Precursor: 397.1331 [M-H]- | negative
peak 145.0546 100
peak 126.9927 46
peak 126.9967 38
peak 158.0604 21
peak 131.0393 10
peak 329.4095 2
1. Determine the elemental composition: C22H23ClN2O3
2. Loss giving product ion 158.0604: C12H14ClNO2
3. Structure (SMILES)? O=C1Cc2cc(CCCC(=O)N3CCC(Oc4cccc(Cl)c4)C3)ccc2N1
4. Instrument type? Bruker timsTOF Pro 2
5. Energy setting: 60 eV
6. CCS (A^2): 214.5
